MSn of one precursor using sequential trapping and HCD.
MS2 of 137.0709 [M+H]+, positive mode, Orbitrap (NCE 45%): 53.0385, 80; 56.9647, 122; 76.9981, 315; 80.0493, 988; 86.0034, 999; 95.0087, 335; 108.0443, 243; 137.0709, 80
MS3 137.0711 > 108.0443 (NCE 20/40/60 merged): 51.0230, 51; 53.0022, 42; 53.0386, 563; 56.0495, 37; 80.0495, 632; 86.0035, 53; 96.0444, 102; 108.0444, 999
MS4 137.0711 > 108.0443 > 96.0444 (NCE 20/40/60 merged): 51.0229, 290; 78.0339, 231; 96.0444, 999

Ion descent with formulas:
C7H9N2O+ -(CH3N)-> C6H6NO+ -(C)-> C5H6NO+
{"formula": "C7H8N2O", "class": "Pyridinecarboxylic acids and derivatives", "smiles": "CNC(=O)c1cccnc1", "name": "N-Methylnicotinamide"}
